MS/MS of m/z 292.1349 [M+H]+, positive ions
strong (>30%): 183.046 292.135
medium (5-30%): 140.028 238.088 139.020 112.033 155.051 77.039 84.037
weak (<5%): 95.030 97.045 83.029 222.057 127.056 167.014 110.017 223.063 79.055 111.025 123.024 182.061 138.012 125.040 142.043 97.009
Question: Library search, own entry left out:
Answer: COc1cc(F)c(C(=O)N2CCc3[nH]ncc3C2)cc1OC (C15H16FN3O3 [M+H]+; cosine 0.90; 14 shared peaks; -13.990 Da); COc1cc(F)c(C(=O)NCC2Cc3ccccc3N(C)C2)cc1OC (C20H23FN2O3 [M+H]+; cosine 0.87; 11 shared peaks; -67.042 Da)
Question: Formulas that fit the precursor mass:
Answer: C8H20ClF2N5O2 (+0.9 ppm), C11H21F4NOS (-1.3 ppm), C16H18FNO3 (+1.9 ppm), C16H21NO2S (-5.8 ppm), C11H21N3O4S (+8.1 ppm); 22 CHNOPSFCl formulas within 10 ppm
Question: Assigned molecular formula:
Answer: C16H18FNO3
Question: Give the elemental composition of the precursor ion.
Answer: C16H19FNO3+
Question: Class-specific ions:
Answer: 77.039 = phenyl
Question: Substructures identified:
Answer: amide, methoxy, benzene ring, aryl fluoride, alkyne
Question: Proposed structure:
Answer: C#CCN(CC1CC1)C(=O)c1cc(OC)c(OC)cc1F
Question: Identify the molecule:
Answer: N-(cyclopropylmethyl)-2-fluoro-4,5-dimethoxy-N-(prop-2-yn-1-yl)benzamide
Question: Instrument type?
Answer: Bruker timsTOF Pro 2
Question: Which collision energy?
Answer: stepped 20/40/60 eV
Question: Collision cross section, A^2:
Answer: 165.5
